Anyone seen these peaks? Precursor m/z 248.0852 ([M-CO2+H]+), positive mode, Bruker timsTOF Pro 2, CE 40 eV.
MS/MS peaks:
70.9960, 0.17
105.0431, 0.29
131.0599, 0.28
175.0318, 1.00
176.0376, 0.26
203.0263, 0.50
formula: C13H13N3O3S
smiles: COC(=O)CNC(=O)Cc1csc(-c2cccnc2)n1
name: methyl 2-{2-[2-(pyridin-3-yl)-1,3-thiazol-4-yl]acetamido}acetate
